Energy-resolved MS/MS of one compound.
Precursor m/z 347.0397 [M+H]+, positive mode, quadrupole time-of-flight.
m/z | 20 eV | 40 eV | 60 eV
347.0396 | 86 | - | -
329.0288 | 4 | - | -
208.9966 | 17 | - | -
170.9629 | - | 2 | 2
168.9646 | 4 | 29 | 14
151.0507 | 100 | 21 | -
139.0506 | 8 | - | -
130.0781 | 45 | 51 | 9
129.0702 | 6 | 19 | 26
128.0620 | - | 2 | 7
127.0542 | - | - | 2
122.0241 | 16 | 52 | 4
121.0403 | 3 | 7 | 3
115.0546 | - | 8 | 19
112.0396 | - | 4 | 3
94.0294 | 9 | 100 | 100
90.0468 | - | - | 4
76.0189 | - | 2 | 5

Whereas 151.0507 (C7H7N2O2+) is the most intense fragment under gentle conditions, 94.0294 (C5H4NO+) prevails under harsh ones.
FORMULA: C16H15BrN2O2
SMILES: O=C(c1cc(O)ccn1)N1CC(Cc2ccccc2Br)C1
